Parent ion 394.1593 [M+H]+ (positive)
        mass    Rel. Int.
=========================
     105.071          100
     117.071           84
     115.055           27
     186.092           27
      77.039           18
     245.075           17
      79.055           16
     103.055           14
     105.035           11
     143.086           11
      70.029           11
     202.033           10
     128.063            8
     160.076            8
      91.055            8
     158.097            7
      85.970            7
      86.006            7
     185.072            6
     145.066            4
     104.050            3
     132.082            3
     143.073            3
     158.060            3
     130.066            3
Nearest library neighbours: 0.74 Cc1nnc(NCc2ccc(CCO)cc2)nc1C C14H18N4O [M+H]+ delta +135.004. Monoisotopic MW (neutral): 393.1511. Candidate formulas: C22H23N3O2S (+2.4 ppm), C15H24FN3O8 (-6.9 ppm), C19H25Cl2N5 (+8.5 ppm), C10H20F5N9S (+9.6 ppm); 117 CHNOPSFCl formulas within 10 ppm. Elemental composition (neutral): C22H23N3O2S. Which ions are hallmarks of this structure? 91.055 = benzyl/tropylium, 77.039 = phenyl. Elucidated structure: Cc1c(-c2ccccc2)[nH]c(SC(C)C(=O)NC(C)c2ccccc2)nc1=O. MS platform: Bruker timsTOF Pro 2. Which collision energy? 60 eV. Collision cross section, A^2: 195.3.
